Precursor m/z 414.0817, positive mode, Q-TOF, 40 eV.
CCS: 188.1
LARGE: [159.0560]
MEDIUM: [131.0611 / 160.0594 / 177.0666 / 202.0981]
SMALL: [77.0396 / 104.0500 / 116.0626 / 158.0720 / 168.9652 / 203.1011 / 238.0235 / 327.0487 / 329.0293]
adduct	[M+H]+
formula	C20H20BrN3O2
smiles	Cc1ccn2cc(C(=O)N3CCOC(c4ccc(Br)cc4)C3C)nc2c1
